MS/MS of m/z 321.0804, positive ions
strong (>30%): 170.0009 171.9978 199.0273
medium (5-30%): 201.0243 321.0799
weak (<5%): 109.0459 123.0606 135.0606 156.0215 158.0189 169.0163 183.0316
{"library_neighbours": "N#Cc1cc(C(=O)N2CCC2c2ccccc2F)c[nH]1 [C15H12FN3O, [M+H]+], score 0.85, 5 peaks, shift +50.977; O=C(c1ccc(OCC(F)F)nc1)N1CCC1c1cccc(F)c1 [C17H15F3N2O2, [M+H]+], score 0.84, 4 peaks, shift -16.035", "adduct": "[M+H]+", "formula": "C16H14ClFN2O2", "fragments": "199.0273 C8H8ClN2O2+, 170.0009 C7H5ClNO2+, 123.0606 C8H8F+", "rdbe": "10", "groups": "amide, methoxy, benzene ring, pyridine, aryl fluoride, aryl chloride", "smiles": "COc1ncc(C(=O)N2CCC2c2cccc(F)c2)cc1Cl", "instrument": "Bruker timsTOF Pro 2", "collision_energy": "20 eV", "ccs": "173.3"}
